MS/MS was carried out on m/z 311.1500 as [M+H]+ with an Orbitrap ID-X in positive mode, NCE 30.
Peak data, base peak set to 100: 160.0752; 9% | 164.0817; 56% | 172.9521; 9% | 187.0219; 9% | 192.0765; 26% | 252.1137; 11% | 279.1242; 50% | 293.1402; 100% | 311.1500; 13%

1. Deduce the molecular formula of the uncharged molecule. C17H18N4O2
2. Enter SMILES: CCc1cc(C(=O)Nc2cc(C)ccc2OC)nc2ccnn12
3. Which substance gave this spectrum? 7-ETHYL-N-(2-METHOXY-5-METHYLPHENYL)PYRAZOLO[1,5-A]PYRIMIDINE-5-CARBOXAMIDE
